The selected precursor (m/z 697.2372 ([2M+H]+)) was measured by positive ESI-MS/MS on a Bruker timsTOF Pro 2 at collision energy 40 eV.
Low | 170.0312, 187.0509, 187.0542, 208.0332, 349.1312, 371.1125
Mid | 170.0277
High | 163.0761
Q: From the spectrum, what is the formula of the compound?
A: C17H20N2O4S
Q: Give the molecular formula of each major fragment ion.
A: 170.0277 C7H8NO2S+, 163.0761 C10H11O2+
Q: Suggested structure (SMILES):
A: Cc1csc(=O)n1CCC(=O)NC(C)c1ccc2c(c1)OCCO2
Q: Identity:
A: N-[1-(2,3-dihydro-1,4-benzodioxin-6-yl)ethyl]-3-(4-methyl-2-oxo-2,3-dihydro-1,3-thiazol-3-yl)propanamide
